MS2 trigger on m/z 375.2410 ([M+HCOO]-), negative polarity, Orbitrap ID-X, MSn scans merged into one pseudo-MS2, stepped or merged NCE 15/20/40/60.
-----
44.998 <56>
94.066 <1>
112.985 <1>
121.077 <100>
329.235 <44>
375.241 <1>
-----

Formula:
C19H30N4O
Putative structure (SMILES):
Cc1ccc(NC(=O)NCC2CCCN2C2CCCCC2)c(C)n1
